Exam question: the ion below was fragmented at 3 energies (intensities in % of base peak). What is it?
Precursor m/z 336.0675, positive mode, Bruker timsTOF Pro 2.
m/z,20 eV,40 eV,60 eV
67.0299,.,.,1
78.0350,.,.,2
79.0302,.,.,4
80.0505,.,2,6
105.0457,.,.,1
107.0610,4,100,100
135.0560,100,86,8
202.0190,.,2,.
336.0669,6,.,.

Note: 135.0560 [C7H7N2O+] is the top peak at low CE, replaced by 107.0610 [C6H7N2+] once the energy is high.
Adduct: [M+H]+
Formula: C16H15Cl2N3O
Smiles: N1(C(=O)CCc2ncccn2)CCc2c(Cl)cc(Cl)cc2C1
Name: 1-(5,7-dichloro-1,2,3,4-tetrahydroisoquinolin-2-yl)-3-(pyrimidin-2-yl)propan-1-one
